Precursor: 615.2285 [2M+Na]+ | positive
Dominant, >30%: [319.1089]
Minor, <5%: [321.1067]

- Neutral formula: C14H20N2O3S
- Which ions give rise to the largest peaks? 319.1089 C14H20N2NaO3S+
- Instrument: Bruker timsTOF Pro 2
- Energy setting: 20 eV
- Collision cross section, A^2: 240.8
